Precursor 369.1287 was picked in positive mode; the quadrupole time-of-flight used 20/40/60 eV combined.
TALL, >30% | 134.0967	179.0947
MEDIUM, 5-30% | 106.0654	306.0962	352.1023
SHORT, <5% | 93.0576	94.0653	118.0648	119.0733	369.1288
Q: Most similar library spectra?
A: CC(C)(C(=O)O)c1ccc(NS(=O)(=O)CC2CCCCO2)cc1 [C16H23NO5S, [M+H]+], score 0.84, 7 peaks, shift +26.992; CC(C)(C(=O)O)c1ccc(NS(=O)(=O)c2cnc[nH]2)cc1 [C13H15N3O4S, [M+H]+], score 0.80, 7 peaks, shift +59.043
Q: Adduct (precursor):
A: [M+NH4]+
Q: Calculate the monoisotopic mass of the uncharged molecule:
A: 351.0941
Q: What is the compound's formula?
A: C17H18FNO4S
Q: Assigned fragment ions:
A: 352.1023 C17H19FNO4S+, 306.0962 C16H17FNO2S+, 134.0967 C9H12N+
Q: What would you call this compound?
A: 2-[4-(3-fluoro-2-methylbenzenesulfonamido)phenyl]-2-methylpropanoic acid
Q: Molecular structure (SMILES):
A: Cc1c(F)cccc1S(=O)(=O)Nc1ccc(C(C)(C)C(=O)O)cc1
